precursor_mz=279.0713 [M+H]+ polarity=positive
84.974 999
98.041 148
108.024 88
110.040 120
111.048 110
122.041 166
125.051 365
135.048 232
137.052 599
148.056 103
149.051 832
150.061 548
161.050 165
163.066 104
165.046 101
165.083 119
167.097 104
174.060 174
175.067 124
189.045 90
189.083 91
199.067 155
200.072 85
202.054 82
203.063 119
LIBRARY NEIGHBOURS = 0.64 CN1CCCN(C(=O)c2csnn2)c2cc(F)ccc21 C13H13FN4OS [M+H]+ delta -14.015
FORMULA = C12H11FN4OS
SMILES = C(=O)(Nc1ccc(F)cc1NC1CC1)c1csnn1
INSTRUMENT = Bruker timsTOF Pro 2
COLLISION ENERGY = 40 eV
CCS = 158.7
